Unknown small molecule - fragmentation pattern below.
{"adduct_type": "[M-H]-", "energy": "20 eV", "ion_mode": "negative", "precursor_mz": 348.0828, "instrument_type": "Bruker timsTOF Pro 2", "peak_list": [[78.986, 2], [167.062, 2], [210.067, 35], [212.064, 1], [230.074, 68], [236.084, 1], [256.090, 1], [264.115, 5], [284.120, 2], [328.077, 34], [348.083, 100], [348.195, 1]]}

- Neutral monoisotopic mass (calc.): 349.0896
- What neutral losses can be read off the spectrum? FH (hydrogen fluoride) to 328.077
- Give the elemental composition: C16H16FN3O3S
- What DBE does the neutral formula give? 10
- Which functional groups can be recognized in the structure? amide; sulfone; aniline nitrogen; benzene ring; pyridine; aryl fluoride
- Name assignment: N-(1,1-dioxo-1lambda6-thiolan-3-yl)-2-[(2-fluorophenyl)amino]pyridine-3-carboxamide
- Suggested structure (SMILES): O=C(NC1CCS(=O)(=O)C1)c1cccnc1Nc1ccccc1F
